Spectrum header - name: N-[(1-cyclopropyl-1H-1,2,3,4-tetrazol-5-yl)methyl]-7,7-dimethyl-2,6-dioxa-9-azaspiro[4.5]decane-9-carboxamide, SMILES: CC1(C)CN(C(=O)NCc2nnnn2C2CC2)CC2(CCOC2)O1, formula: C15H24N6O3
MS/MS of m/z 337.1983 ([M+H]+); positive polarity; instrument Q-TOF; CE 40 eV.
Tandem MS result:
Mz:82.0656 intensity:14
Mz:83.0242 intensity:35
Mz:83.0497 intensity:66
Mz:84.0813 intensity:82
Mz:98.0604 intensity:30
Mz:101.0601 intensity:100
Mz:112.0764 intensity:15
Mz:123.0558 intensity:43
Mz:139.0870 intensity:16
Mz:152.1076 intensity:12
Mz:154.1231 intensity:28
Mz:166.0729 intensity:88
Mz:170.1189 intensity:15
Mz:172.1336 intensity:29
Mz:198.1134 intensity:12
Mz:227.1393 intensity:15
Ion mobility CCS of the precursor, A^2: 179.8
